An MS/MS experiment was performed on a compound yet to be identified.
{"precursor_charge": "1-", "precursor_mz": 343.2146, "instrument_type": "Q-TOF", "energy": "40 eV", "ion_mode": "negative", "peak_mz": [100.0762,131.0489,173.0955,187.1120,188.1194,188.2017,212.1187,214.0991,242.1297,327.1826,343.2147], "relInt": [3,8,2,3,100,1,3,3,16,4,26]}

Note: [M-H]- assumed; M = 343.2146 + 1.0073 = 344.2219 Da.
Of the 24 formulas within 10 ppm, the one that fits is C19H28N4O2 (+1.9 ppm, RDBE 8).
Taking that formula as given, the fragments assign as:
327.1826 C18H23N4O2-, loss of CH4
242.1297 C14H16N3O-, loss of C5H11NO
212.1187 C13H14N3-, loss of C6H13NO2
188.1194 C11H14N3-, loss of C8H13NO2
Taken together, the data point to CC(C)(C)C(=O)NCCC(=O)Nc1ccc2[nH]c(C(C)(C)C)nc2c1 (C19H28N4O2).
